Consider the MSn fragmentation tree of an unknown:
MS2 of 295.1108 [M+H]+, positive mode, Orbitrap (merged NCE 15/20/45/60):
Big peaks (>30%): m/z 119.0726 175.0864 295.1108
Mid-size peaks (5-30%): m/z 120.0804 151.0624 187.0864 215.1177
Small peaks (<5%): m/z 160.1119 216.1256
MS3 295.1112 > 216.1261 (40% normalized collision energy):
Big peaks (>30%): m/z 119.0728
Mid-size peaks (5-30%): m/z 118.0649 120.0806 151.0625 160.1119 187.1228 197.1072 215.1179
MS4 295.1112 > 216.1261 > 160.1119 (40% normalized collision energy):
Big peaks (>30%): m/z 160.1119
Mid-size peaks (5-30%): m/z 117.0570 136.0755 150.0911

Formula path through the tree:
C14H19N2O3S+ -(CH3O2S)-> C13H16N2O+
Formula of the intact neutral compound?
C14H18N2O3S
SMILES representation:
CS(=O)(=O)C1CCN(C(=O)c2ccnc(C3CC3)c2)C1
